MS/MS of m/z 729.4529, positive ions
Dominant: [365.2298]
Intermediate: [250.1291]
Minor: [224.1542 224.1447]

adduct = [2M+H]+
neutral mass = 364.2223
formula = C17H28N6O3
rdbe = 7
smiles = CN(Cc1cc(=O)[nH]c(N)n1)C1CCN(C(=O)NCC2CCCCO2)C1
instrument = Bruker timsTOF Pro 2
collision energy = stepped 20/40/60 eV
ccs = 279.9
